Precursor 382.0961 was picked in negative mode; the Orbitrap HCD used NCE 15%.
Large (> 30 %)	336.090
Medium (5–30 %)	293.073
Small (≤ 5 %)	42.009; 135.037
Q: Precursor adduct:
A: [M+HCOO]-
Q: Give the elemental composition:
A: C17H12FN5O2
Q: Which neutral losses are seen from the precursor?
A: CH2O2 (formic acid from the adduct) to 336.090
Q: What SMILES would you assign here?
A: O=C(NCc1nnnn1-c1ccc(F)cc1)c1cc2ccccc2o1
